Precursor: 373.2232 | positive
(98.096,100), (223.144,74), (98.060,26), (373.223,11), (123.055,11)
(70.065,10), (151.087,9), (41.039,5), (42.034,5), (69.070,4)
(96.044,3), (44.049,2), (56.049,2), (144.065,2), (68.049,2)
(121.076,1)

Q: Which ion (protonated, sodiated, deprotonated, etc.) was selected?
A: [M+H]+
Q: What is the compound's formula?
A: C20H28N4O3
Q: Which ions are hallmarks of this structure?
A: 70.065 = pyrrolinium (proline/pyrrolidine immonium)
Q: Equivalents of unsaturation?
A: 9
Q: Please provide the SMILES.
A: CN1CC(C(=O)N2CCC(COc3cc(C4CCC4)ncn3)CC2)CC1=O
Q: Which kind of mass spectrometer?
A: Orbitrap ID-X, MSn scans merged into one pseudo-MS2
Q: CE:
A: stepped or merged NCE 20/30/40/60
